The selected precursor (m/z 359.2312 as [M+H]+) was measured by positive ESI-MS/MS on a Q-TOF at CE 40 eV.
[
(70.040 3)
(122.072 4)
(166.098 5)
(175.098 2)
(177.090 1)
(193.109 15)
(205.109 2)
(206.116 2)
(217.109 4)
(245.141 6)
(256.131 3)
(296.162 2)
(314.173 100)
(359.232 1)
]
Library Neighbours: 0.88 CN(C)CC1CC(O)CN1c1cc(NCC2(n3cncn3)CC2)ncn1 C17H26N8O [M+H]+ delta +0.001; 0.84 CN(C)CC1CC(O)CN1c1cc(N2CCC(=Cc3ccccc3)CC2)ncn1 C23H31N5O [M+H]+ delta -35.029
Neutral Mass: 358.2230
Formula: C17H26N8O
Precursor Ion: C17H27N8O+
Fragments: 314.173 C15H20N7O+, 245.141 C13H17N4O+, 193.109 C9H13N4O+, 166.098 C8H12N3O+, 122.072 C6H8N3+
Smiles: CN(C)CC1CC(O)CN1c1cc(NCC2(n3nccn3)CC2)ncn1
